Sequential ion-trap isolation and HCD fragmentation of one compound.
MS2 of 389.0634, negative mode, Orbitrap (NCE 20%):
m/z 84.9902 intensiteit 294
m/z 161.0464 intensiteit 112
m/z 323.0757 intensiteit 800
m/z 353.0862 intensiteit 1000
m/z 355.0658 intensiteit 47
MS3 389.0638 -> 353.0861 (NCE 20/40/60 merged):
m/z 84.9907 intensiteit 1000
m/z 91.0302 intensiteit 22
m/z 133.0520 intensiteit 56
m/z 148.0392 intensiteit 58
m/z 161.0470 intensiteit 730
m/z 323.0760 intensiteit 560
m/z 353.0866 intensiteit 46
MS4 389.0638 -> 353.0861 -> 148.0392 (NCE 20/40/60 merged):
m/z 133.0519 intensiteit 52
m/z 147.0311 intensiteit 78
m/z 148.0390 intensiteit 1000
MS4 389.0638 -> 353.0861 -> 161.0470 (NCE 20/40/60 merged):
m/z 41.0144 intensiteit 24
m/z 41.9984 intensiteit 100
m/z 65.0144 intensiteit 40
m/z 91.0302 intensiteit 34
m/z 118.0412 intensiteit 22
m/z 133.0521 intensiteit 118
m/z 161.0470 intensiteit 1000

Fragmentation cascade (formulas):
C15H13ClF3N4O3- -(ClH)-> C15H12F3N4O3- -(C9H8F3O2)-> C6H4N4O-
C15H13ClF3N4O3- -(ClH)-> C15H12F3N4O3- -(C8H7F3O2)-> C7H5N4O-
Which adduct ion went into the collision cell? [M+Cl]-. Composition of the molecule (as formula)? C15H13F3N4O3. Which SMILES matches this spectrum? Cc1noc2ncnc(NC(CO)c3ccccc3OC(F)(F)F)c12.
